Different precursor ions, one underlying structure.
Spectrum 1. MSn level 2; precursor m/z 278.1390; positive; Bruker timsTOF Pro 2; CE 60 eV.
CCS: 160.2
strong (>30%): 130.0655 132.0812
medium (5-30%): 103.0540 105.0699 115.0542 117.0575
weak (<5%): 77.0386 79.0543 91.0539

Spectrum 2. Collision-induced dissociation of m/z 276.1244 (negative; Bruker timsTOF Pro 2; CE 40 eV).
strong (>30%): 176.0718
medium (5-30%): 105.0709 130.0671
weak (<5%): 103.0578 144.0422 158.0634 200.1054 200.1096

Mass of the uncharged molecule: 277.1317 from 278.1390 as [M+H]+, 277.1317 from 276.1244 as [M-H]-.
1. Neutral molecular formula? C15H19NO4
2. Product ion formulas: from the [M-H]- precursor, 200.1096 C13H14NO-; 176.0718 C10H10NO2-; 144.0422 C6H8O4-; 130.0671 C9H8N-; 105.0709 C8H9-
3. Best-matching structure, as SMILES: COC(C)CC(=O)N1Cc2ccccc2CC1C(=O)O
